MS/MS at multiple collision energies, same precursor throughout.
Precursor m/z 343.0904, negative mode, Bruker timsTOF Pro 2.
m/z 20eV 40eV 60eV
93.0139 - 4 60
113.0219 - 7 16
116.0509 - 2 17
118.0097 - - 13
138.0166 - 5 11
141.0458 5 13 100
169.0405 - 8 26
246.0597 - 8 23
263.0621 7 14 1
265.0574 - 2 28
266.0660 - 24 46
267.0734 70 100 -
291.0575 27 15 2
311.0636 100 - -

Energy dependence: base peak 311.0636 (C17H9F2N2O2-) at low CE -> 141.0458 (C9H5N2-) at high CE.
1. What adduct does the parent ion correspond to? [M-H]-
2. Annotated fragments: 311.0636 C17H9F2N2O2-; 291.0575 C17H8FN2O2-; 267.0734 C16H9F2N2-; 265.0574 C16H7F2N2-; 263.0621 C16H8FN2O-; 169.0405 C10H5N2O-; 141.0458 C9H5N2-; 138.0166 C7H2F2N-
3. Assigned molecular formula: C18H14F2N2O3
4. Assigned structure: c1(C(=O)NC(C(=O)OC)c2ccc(F)cc2F)cccc2cc[nH]c12
